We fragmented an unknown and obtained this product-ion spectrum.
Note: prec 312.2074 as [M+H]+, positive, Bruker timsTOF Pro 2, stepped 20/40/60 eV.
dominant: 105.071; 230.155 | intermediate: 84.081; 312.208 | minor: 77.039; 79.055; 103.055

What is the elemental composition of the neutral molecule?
C19H25N3O
Predicted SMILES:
Cc1ccccc1CCC(=O)N1CCCC1Cn1ccnc1C
Which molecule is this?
1-{2-[(2-methyl-1H-imidazol-1-yl)methyl]pyrrolidin-1-yl}-3-(2-methylphenyl)propan-1-one
